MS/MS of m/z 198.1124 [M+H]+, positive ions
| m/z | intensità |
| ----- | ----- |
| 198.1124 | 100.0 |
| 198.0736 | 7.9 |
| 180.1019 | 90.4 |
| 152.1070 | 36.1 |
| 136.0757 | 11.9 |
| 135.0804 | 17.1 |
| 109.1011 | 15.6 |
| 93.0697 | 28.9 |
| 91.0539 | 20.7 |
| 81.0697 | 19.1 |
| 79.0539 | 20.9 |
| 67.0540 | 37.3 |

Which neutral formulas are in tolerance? C10H15NO3 (-0.4 ppm), C8H17F2NS (+0.7 ppm), C5H16ClN5O (+4.0 ppm). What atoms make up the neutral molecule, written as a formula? C10H15NO3. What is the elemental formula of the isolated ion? C10H16NO3+. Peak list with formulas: 180.1019 C10H14NO2+; 152.1070 C9H14NO+; 67.0540 C5H7+. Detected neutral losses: H2O (water) to 180.1019, CH2O2 (formic acid (or H2O + CO)) to 152.1070. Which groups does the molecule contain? carboxylic acid, lactam. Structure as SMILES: O=C1CC(C(=O)O)C2CCCCC2N1. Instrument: Orbitrap ID-X. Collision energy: merged NCE 20/30/60.
